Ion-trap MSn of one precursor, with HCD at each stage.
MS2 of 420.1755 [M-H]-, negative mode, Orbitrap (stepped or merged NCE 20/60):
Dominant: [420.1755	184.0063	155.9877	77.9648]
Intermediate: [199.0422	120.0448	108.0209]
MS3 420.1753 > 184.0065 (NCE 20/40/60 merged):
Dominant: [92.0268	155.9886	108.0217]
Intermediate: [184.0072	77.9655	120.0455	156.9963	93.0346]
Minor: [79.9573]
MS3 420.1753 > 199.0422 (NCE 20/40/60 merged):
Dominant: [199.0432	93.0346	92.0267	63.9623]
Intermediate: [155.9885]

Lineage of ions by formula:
C21H27FN3O3S- -(C14H21FN2)-> C7H6NO3S-
Formula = C21H28FN3O3S
Smiles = CCCOc1ccc(S(=O)(=O)NCCN2CCN(c3ccc(F)cc3)CC2)cc1
